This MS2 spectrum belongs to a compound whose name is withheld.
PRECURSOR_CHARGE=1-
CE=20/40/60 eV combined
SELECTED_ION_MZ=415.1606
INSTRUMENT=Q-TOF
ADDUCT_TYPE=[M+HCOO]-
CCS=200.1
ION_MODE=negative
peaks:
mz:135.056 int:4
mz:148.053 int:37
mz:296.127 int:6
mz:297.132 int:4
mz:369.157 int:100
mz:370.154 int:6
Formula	C19H22N4O4
Smiles	CCOC(=O)N1CCc2nn(CC(=O)NCc3ccccc3)c(=O)cc2C1
